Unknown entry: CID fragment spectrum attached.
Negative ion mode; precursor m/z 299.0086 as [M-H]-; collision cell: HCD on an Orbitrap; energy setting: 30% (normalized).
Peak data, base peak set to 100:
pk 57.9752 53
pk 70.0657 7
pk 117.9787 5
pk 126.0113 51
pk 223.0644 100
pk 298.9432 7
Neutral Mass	300.0158
Precursor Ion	C12H12ClN2OS2-
Fragments	126.0113 C6H5ClN-; 117.9787 C3H4NS2-; 57.9752 CNS-
Formula	C12H13ClN2OS2
Rdbe	7
Groups	amide, thioether, benzene ring, aryl chloride
Smiles	O=C(CCSC1=NCCS1)Nc1ccccc1Cl
